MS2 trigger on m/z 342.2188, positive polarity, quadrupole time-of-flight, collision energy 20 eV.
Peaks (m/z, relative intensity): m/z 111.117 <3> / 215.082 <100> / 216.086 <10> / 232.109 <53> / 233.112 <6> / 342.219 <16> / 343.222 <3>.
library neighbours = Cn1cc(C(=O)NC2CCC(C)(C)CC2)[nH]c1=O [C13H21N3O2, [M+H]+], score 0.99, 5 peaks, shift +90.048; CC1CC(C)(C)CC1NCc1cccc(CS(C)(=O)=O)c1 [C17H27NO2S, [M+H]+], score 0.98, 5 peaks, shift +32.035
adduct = [M+H]+
neutral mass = 341.2103
formula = C20H27N3O2
fragments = 232.109 C12H14N3O2+, 215.082 C12H11N2O2+
smiles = CC1CCC(C)(NC(=O)CCCc2nnc(-c3ccccc3)o2)CC1
